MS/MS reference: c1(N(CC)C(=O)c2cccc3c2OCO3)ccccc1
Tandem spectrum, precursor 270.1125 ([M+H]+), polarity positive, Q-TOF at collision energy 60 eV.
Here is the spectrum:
high [30-100%]:
65.039, 77.039, 149.024
mid [5-30%]:
91.018, 92.050, 93.034, 119.014, 120.045, 121.029
low [0-5%]:
63.023
Collision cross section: 155.8
